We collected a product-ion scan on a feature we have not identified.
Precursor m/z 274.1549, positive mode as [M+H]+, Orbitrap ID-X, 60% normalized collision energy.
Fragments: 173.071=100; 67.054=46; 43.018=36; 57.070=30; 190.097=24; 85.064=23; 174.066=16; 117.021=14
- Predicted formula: C15H19N3O2
- What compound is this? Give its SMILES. COc1ccc2nc(NCC3CCCO3)c(C)nc2c1
